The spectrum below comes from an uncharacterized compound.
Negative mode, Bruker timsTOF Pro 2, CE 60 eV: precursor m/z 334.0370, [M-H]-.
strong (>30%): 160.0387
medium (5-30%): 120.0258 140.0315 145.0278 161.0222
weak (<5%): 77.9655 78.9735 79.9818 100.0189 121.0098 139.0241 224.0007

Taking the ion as [M-H]-, the neutral mass is 334.0370 + 1.0073 = 335.0443 Da.
Formula: C13H12F3NO4S, +1.1 ppm, RDBE 7 (one of 91 candidates at 10 ppm).
Explaining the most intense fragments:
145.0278 C7H4F3-, loss of C6H7NO4S
79.9818 H2NO2S-, loss of C13H9F3O2
77.9655 NO2S-, loss of C13H11F3O2
Q: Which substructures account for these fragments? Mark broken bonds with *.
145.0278 *c1cccc(C(F)(F)F)c1
79.9818 *NS(*)(=O)=O
77.9655 *NS(*)(=O)=O
All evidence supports C13H12F3NO4S with the connectivity O=C(O)C1C=CC(NS(=O)(=O)c2cccc(C(F)(F)F)c2)C1.
